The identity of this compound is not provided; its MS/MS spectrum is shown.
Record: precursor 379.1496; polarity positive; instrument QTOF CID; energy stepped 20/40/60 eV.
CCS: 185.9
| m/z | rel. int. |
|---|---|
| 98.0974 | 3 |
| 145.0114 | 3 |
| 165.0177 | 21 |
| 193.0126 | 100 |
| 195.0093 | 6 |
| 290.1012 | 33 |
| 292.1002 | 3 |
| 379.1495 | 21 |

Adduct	[M+H]+
Formula	C19H23FN2O3S
Smiles	Cc1c(C(=O)N2CCCC(N(C)CC(=O)O)CC2)sc2cccc(F)c12
